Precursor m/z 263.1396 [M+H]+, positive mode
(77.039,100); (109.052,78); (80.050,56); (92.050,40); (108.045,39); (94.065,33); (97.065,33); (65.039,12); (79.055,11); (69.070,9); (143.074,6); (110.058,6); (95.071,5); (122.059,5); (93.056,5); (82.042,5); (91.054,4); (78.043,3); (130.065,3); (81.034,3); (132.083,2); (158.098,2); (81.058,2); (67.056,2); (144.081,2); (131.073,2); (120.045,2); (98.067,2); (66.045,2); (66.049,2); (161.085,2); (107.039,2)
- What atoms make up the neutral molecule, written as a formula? C14H18N2O3
- Annotated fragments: 109.052 C6H7NO+, 108.045 C6H6NO+, 97.065 C6H9O+, 94.065 C6H8N+, 92.050 C6H6N+, 80.050 C5H6N+, 77.039 C6H5+, 65.039 C5H5+
- Give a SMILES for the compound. CC1(C)CC1C(=O)Nc1ccc(OCC(N)=O)cc1
- MS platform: Bruker timsTOF Pro 2
- Which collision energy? 60 eV
- Collision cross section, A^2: 166.9
